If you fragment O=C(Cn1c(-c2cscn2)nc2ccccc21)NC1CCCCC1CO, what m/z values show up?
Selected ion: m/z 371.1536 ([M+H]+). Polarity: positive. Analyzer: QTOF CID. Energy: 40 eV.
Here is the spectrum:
          M/Z    norm. int.
---------------------------
       95.087          0.03
      187.033          0.03
      202.044          0.10
      214.044          1.00
      241.055          0.03
      242.039          0.07
      259.066          0.09
      260.058          0.02
      371.156          0.04
